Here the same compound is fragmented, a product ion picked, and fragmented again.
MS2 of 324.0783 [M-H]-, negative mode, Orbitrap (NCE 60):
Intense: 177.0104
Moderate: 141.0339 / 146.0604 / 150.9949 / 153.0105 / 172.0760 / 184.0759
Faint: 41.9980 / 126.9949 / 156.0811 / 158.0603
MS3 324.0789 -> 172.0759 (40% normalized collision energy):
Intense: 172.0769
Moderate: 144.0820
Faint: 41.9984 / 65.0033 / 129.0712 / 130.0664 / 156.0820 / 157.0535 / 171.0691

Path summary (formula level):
C19H15ClNO2- -(C8H5ClO)-> C11H10NO-
FORMULA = C19H16ClNO2
SMILES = c1c(Cl)ccc2c1C=C(C(=O)Nc1c(C)cccc1C)C=CO2
